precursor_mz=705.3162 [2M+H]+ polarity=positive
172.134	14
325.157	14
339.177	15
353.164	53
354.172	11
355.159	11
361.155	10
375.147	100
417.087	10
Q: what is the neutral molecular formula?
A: C18H25ClN2O3
Q: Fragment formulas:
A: 172.134 C9H18NO2+
Q: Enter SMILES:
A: CCOC1CC(NC(=O)NCCc2cccc(Cl)c2)C12CCCO2
Q: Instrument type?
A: Bruker timsTOF Pro 2
Q: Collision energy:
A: 20 eV
Q: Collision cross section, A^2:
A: 256.0
